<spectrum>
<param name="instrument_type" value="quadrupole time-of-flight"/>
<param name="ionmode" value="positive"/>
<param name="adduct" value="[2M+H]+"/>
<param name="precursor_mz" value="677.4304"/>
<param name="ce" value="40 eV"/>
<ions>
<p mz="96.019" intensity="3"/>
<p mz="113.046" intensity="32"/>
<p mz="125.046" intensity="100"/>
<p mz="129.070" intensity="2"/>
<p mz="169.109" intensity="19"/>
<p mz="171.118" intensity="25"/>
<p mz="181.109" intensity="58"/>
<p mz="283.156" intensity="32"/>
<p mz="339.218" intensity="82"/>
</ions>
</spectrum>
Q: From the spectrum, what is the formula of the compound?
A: C20H26N4O
Q: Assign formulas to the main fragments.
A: 339.218 C20H27N4O+; 283.156 C16H19N4O+; 181.109 C8H13N4O+; 171.118 C13H15+; 125.046 C4H5N4O+
Q: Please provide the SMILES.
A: CC(C)(C)n1cnc(C(=O)N2CC3(CCCC3)C2c2ccccc2)n1
